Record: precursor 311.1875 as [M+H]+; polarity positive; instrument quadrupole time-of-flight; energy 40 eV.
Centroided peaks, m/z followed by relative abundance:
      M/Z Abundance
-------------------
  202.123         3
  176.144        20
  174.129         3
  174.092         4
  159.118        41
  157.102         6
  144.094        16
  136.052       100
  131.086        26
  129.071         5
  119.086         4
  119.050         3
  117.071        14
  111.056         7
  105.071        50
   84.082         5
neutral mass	310.1794
precursor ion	C18H23N4O+
fragments	176.144 C12H18N+; 159.118 C12H15+; 144.094 C11H12+; 136.052 C6H6N3O+; 131.086 C10H11+; 117.071 C9H9+; 111.056 C5H7N2O+; 105.071 C8H9+
diagnostic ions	84.082 = tetrahydropyridinium (piperidine type)
formula	C18H22N4O
rdbe	10
groups	urea, benzene ring, piperidine
smiles	Cc1ccccc1C1CCN(C(=O)Nc2ccnnc2C)CC1
